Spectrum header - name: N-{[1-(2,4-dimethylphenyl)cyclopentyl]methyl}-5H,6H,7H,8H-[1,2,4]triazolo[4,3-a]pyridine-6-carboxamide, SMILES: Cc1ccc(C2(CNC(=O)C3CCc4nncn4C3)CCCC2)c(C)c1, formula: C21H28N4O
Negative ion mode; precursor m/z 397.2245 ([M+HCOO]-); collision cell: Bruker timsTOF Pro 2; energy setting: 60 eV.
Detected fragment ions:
(136.051; 2) [C6H6N3O-]
(122.072; 100) [C6H8N3-]
(120.056; 2) [C6H6N3-]
(107.051; 3) [C7H7O-]
(94.040; 44) [C4H4N3-]
(81.033; 67)
